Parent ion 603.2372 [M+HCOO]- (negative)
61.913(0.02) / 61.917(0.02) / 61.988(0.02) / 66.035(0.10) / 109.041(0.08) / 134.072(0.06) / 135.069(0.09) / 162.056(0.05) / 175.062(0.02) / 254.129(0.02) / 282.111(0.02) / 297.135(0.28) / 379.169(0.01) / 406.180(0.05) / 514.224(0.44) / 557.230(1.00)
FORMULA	C30H31FN6O4
FRAGMENTS	557.230 C30H30FN6O4-; 162.056 C9H8NO2-; 134.072 C7H8N3-; 109.041 C5H5N2O-; 66.035 C4H4N-
RDBE	18
SMILES	C(=O)(Nc1cc(C)c(OC)c(C)c1)c1nn(Cc2ccc(F)cc2)c2c1CN(C(=O)c1ccc[nH]1)CC2(C)C(N)=O
INSTRUMENT	Orbitrap ID-X
COLLISION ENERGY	stepped or merged NCE 15/20/60
